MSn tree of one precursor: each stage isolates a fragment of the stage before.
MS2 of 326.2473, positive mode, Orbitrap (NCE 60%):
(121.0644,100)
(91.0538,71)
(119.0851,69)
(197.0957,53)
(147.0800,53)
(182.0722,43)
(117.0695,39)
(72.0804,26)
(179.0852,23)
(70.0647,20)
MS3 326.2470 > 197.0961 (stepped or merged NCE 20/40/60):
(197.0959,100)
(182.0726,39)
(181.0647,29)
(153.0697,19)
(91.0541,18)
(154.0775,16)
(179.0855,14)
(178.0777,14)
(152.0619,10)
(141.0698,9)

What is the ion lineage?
C22H32NO+ -(C8H19N)-> C14H13O+
adduct	[M+H]+
formula	C22H31NO
name	tolterodine
smiles	CC(C)N(CCC(c1ccccc1)c1cc(C)ccc1O)C(C)C
